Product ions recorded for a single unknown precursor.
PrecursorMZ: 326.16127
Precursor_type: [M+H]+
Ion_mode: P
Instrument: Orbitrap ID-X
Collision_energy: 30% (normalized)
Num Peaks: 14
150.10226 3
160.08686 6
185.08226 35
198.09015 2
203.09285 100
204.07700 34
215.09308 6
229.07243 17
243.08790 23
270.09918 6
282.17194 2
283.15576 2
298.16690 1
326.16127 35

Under [M+H]+, neutral M equals 326.16127 - 1.0073 = 325.1540 Da.
With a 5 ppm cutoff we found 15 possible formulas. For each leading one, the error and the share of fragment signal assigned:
C17H19N5O2 +0.4 ppm, 100%
C9H21ClFN9O -0.5 ppm, 80%
C9H20F5N5O2 +0.9 ppm, 76%
C17H27NOS2 +1.8 ppm, 66%
C9H23N7O4S +2.4 ppm, 96%
Record: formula C17H19N5O2; mass accuracy +0.4 ppm; RDBE 11; chosen by fragment support.
Working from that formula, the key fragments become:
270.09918 C13H12N5O2+, loss of butene (C4H8)
203.09285 C10H11N4O+, loss of C7H9NO
185.08226 C10H9N4+, loss of C7H11NO2
160.08686 C9H10N3+, loss of C8H10N2O2
Confirmed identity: N-(3-tert-butyl-1,2-oxazol-5-yl)-2-cyclopropylimidazo[1,2-b]pyridazine-6-carboxamide, C17H19N5O2, CC(C)(C)c1cc(NC(=O)c2ccc3nc(C4CC4)cn3n2)on1
